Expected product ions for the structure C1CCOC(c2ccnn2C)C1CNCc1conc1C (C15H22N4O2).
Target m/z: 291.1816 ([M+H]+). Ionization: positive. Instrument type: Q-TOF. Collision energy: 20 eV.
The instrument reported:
strong (>30%): 167.119
medium (5-30%): 96.046 125.072 262.156 291.183
Collision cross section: 168.2
